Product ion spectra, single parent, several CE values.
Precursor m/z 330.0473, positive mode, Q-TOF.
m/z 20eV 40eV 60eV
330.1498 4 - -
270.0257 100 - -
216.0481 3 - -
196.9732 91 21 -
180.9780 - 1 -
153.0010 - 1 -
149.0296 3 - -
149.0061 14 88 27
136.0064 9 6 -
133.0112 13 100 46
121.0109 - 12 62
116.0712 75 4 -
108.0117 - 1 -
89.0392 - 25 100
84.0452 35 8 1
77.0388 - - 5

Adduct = [M+H]+
Fragments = 270.0257 C11H12NO3S2+, 196.9732 C8H5O2S2+, 133.0112 C8H5S+, 116.0712 C5H10NO2+, 84.0452 C4H6NO+
Formula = C13H15NO5S2
Smiles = COC(=O)C(C)(CO)NS(=O)(=O)c1csc2ccccc12
